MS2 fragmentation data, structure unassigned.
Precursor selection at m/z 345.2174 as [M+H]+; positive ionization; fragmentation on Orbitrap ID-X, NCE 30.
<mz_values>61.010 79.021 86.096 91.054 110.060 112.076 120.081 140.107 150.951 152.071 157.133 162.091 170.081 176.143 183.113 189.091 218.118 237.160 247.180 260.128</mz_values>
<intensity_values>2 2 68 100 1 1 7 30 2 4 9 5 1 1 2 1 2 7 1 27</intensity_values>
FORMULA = C20H28N2O3
RDBE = 8
SMILES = O=C(NCCC(=O)N1CCCCC1)C1CC(OCc2ccccc2)C1
NAME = 3-(benzyloxy)-N-[3-oxo-3-(piperidin-1-yl)propyl]cyclobutane-1-carboxamide
